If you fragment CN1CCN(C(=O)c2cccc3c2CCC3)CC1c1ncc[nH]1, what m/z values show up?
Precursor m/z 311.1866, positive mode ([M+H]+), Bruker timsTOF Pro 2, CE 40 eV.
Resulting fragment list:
115.0546	3
117.0704	15
145.0655	100
243.1495	8
Collision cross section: 173.4
